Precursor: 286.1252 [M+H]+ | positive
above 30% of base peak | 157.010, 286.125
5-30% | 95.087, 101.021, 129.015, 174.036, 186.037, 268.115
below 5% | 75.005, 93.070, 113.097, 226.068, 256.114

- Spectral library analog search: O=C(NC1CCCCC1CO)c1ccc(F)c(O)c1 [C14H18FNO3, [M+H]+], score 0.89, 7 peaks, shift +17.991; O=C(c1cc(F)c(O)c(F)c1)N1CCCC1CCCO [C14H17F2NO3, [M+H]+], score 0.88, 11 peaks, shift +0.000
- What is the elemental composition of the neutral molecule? C14H17F2NO3
- Major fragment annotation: 268.115 C14H16F2NO2+, 174.036 C7H6F2NO2+, 157.010 C7H3F2O2+
- What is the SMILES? O=C(NCCC1CCCCO1)c1c(F)ccc(O)c1F
- Identified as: 2,6-difluoro-3-hydroxy-N-[2-(oxan-2-yl)ethyl]benzamide
- Which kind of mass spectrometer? Bruker timsTOF Pro 2
- Which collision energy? 20/40/60 eV combined
- CCS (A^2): 160.3
